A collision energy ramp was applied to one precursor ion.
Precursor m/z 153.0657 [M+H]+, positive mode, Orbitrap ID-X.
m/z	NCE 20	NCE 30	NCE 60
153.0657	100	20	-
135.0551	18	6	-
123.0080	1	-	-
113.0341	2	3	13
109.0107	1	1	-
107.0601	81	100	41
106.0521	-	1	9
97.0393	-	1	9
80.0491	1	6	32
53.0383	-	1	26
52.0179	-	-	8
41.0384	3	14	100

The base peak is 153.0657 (C7H9N2O2+) when the collision energy is low and 41.0384 (C3H5+) when it is high.
Fragments: 135.0551 C7H7N2O+; 113.0341 C4H5N2O2+; 107.0601 C6H7N2+; 41.0384 C3H5+
Formula: C7H8N2O2
Smiles: C=CCn1ccnc1C(=O)O
